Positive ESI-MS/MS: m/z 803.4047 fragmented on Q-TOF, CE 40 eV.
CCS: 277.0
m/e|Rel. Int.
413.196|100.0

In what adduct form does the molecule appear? [2M+Na]+. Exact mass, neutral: 390.2056. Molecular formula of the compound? C23H26N4O2. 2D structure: Cc1ccc(CC2CN(C(=O)NCC(C)c3nc(-c4ccccc4)no3)C2)cc1.
